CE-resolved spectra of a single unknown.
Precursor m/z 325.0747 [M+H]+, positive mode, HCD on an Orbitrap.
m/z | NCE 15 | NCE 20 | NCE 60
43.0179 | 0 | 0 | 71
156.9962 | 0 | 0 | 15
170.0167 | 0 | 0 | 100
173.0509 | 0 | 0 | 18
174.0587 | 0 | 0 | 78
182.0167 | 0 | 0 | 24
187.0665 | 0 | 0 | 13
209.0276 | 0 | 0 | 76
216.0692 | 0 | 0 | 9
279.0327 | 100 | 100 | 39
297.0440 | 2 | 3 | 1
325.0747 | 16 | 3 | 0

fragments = 279.0327 C13H9ClFN2O2+, 209.0276 C10H7ClFN2+, 187.0665 C11H8FN2+, 174.0587 C10H7FN2+, 173.0509 C10H6FN2+, 43.0179 C2H3O+
formula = C15H14ClFN2O3
smiles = CCOC(=O)c1nn(-c2ccc(F)cc2Cl)c(C)c1C(C)=O
